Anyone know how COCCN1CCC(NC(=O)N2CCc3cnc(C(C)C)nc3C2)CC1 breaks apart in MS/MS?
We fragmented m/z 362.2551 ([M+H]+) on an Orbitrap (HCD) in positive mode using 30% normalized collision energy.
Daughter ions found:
S, > 30 %: 185.129 [C9H17N2O2+]. M, 5–30 %: 142.123 [C8H16NO+]	362.255 [C19H32N5O2+]	153.102 [C8H13N2O+]. W, ≤ 5 %: 178.134 [C10H16N3+].
